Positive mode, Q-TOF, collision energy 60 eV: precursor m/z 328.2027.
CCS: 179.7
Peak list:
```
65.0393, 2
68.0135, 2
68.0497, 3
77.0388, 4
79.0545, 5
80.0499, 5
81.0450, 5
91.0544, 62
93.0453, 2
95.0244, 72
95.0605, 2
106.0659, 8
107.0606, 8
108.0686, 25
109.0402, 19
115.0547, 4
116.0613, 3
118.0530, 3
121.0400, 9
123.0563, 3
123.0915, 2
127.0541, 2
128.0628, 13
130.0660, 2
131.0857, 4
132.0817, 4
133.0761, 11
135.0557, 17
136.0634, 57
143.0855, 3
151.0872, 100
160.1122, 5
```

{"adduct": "[M+H]+", "formula": "C19H25N3O2", "rdbe": "9", "groups": "amide, alcohol, benzene ring, pyrrolidine, pyrazole", "smiles": "CC(C)(C)c1n[nH]cc1C(=O)N1CCC(CO)(c2ccccc2)C1", "name": "[1-(3-tert-butyl-1H-pyrazole-4-carbonyl)-3-phenylpyrrolidin-3-yl]methanol"}
